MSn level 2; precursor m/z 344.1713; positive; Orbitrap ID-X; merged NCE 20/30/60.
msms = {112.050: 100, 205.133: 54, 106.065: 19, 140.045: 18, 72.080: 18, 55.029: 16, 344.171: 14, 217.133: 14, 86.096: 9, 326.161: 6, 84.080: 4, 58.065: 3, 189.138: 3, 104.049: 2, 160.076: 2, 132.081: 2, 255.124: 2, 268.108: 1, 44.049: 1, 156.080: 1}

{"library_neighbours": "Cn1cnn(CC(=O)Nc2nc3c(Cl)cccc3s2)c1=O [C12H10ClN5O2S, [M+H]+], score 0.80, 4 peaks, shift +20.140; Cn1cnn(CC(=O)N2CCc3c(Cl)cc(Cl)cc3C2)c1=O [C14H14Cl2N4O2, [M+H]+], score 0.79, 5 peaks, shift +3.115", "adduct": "[M+H]+", "neutral_mass": "343.1644", "candidate_formulas": "C17H21N5O3 (-1.2 ppm), C16H29Cl2F2N (-1.4 ppm), C12H21F4N5O2 (+2.6 ppm), C10H27ClN7O2P (-3.5 ppm); 21 CHNOPSFCl formulas within 5 ppm", "formula": "C17H21N5O3", "fragments": "326.161 C17H20N5O2+; 217.133 C13H17N2O+; 205.133 C12H17N2O+; 140.045 C5H6N3O2+; 112.050 C4H6N3O+; 106.065 C7H8N+; 86.096 C5H12N+; 72.080 C4H10N+", "rdbe": "10", "smiles": "CCN(C(=O)Cn1ncn(C)c1=O)C1CCN(c2ccccc2)C1=O"}
